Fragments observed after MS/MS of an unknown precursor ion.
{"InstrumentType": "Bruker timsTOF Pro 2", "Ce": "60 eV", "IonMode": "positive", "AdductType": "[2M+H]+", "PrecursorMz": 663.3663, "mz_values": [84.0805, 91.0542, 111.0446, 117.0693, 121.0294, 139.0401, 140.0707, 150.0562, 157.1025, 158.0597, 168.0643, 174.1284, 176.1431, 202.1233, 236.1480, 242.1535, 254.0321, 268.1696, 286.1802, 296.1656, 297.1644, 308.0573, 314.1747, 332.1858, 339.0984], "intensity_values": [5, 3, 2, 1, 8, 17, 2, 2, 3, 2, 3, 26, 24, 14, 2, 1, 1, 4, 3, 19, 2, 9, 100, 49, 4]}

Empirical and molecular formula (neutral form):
C19H25NO4
functional_groups:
amide; alcohol; benzene ring; piperidine
Compound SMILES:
O=C(C1=CC(O)C(O)C(O)C1)N1CCCCC1Cc1ccccc1
Which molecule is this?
(1R,2S,3R)-5-(2-benzylpiperidine-1-carbonyl)cyclohex-4-ene-1,2,3-triol
